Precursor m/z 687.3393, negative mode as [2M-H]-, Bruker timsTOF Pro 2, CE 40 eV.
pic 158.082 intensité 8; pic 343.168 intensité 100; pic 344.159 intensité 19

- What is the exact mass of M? 344.1736
- Proposed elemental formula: C19H24N2O4
- Proposed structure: C1COCCC1(CNC(=O)Cc1c[nH]c2c(CC)cccc12)C(=O)O
